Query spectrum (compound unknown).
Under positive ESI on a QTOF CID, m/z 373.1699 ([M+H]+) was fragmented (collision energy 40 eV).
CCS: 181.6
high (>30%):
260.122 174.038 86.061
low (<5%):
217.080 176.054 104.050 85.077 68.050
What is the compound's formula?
C19H24N4O2S
Q: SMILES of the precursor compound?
O=C(C1CC(O)CN1)N1CCN(Cc2csc(-c3ccccc3)n2)CC1
